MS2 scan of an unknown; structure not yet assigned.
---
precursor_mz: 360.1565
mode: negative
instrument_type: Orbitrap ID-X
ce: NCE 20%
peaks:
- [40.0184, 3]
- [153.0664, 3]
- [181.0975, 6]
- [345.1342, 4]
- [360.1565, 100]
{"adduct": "[M-H]-", "formula": "C18H23N3O5", "groups": "amide; imide; methoxy; urea; benzene ring", "smiles": "COc1ccc(NC(=O)C(C)N2C(=O)NC3(CCCC3)C2=O)cc1OC"}
